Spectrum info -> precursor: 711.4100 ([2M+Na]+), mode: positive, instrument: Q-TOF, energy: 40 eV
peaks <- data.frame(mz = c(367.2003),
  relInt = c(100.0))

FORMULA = C20H28N2O3
